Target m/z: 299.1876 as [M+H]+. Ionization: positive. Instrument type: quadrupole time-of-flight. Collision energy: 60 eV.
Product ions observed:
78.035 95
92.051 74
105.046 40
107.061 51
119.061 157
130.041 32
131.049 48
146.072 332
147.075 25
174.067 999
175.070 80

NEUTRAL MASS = 298.1794
PRECURSOR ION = C17H23N4O+
FRAGMENTS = 174.067 C9H8N3O+; 146.072 C8H8N3+; 130.041 C7H4N3+; 92.051 C6H6N+; 78.035 C5H4N+
FORMULA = C17H22N4O
RDBE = 9
GROUPS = amide, piperidine, pyrazole, pyrimidine
SMILES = c1(C(=O)N2CCC3(CCC3)CC2)cnn2c(C)cc(C)nc12
